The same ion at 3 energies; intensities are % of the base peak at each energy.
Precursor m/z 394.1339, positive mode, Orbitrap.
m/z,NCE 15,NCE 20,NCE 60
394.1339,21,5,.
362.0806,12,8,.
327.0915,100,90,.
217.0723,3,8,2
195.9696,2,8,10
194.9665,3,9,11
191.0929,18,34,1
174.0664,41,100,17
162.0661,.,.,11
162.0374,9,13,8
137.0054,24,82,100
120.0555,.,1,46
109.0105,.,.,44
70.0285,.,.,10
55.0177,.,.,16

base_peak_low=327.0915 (C16H15N4O2S+); base_peak_high=137.0054 (C7H5OS+)
1. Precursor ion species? [M+H]+
2. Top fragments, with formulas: 327.0915 C16H15N4O2S+; 191.0929 C9H11N4O+; 174.0664 C9H8N3O+; 162.0661 C8H8N3O+; 162.0374 C9H8NS+; 137.0054 C7H5OS+; 120.0555 C6H6N3+; 109.0105 C6H5S+
3. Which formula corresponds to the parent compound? C20H19N5O2S
4. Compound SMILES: O=C(CC(c1ccsc1)n1cccc1)NCCc1nc(-c2ccccn2)no1
